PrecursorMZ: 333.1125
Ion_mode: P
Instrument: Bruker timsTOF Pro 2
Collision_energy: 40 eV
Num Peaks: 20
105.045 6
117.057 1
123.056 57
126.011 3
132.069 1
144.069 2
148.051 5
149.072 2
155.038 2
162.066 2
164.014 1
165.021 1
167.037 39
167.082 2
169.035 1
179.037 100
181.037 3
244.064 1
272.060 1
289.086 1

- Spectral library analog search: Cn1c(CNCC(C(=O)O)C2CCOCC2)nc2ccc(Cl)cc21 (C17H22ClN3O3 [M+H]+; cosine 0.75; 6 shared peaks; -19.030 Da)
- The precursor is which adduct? [M+H]+
- Give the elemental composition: C16H17ClN4O2
- Top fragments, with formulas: 179.037 C9H8ClN2+, 167.037 C8H8ClN2+, 123.056 C6H7N2O+, 105.045 C6H5N2+
- Any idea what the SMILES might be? Cn1c(CNc2ccc(OCCO)nc2)nc2cc(Cl)ccc21
